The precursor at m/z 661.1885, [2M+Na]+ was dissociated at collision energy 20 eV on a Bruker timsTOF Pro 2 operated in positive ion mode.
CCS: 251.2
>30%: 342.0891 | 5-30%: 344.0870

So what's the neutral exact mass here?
319.0991
MolecularFormula:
C15H17N3O3S
